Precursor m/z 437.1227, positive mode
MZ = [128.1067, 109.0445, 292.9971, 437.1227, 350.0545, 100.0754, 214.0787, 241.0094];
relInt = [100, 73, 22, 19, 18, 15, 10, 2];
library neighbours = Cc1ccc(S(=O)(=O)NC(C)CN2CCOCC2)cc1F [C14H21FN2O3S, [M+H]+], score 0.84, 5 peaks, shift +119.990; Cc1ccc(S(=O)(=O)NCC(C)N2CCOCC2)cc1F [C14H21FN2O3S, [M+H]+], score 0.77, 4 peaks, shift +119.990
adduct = [M+H]+
neutral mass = 436.1162
formula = C21H26BrFN2O2
fragments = 350.0545 C17H18BrFNO+, 292.9971 C14H11BrFO+, 128.1067 C7H14NO+, 109.0445 C7H6F+, 100.0754 C5H10NO+
smiles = Fc1ccccc1COc1ccc(Br)cc1CNCCCN1CCOCC1
instrument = Orbitrap ID-X
collision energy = 30% (normalized)
